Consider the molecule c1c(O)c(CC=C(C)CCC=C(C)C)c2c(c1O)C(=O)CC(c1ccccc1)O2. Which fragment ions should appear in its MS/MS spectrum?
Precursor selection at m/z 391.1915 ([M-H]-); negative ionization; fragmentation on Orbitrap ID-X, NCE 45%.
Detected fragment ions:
|ProductMz|Relative %|Ion|
|---:|---:|---:|
|68.9980|17|C3HO2-|
|71.0136|12|C3H3O2-|
|136.0165|13|C7H4O3-|
|139.0033|20||
|163.0032|14|C8H3O4-|
|164.0110|18|C8H4O4-|
|176.0110|17|C9H4O4-|
|189.0553|25|C11H9O3-|
|190.0630|57|C11H10O3-|
|201.1277|17|C14H17O-|
|203.0344|22|C11H7O4-|
|217.0494|15|C12H9O4-|
|218.0577|78|C12H10O4-|
|219.1382|12|C14H19O2-|
|267.0650|100|C16H11O4-|
|279.0650|25||
|287.1276|33|C17H19O4-|
|307.0959|14|C19H15O4-|
|349.1782|13|C23H25O3-|
|391.1899|68|C25H27O4-|
